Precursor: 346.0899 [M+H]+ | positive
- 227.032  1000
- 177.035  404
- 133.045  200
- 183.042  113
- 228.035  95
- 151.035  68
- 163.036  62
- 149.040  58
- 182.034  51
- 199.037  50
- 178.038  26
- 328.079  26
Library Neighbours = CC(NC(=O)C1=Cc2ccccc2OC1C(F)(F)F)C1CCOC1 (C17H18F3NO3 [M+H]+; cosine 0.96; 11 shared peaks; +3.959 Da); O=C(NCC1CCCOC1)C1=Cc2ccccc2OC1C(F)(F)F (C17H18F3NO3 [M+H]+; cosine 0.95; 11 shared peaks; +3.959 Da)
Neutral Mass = 345.0824
Formula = C15H14F3NO5
Precursor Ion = C15H15F3NO5+
Fragments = 227.032 C11H6F3O2+; 183.042 C10H6F3+; 151.035 C9H5F2+
Smiles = COC(=O)C(CO)NC(=O)C1=Cc2ccccc2OC1C(F)(F)F
Instrument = Bruker timsTOF Pro 2
Collision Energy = 20/40/60 eV combined
Ccs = 171.0
